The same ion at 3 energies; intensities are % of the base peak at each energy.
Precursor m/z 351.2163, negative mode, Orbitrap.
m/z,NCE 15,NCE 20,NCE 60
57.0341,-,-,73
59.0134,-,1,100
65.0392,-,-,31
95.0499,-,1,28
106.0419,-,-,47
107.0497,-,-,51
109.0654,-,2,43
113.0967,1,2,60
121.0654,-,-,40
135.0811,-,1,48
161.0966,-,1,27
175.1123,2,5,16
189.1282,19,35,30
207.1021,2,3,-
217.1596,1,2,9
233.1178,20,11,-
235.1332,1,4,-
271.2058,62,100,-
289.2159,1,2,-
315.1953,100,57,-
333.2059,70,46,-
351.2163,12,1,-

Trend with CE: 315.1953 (C20H27O3-) dominant early, 59.0134 (C2H3O2-) dominant late.
{"adduct": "[M-H]-", "fragments": "333.2059 C20H29O4-, 315.1953 C20H27O3-, 271.2058 C19H27O-, 233.1178 C14H17O3-, 189.1282 C13H17O-, 175.1123 C12H15O-, 161.0966 C11H13O-, 135.0811 C9H11O-", "formula": "C20H32O5", "class": "Fatty Acyls / Eicosanoids", "smiles": "CCCCCC(O)C=CC1C(O)CC(=O)C1CC=CCCCC(=O)O", "name": "Prostaglandin E2"}
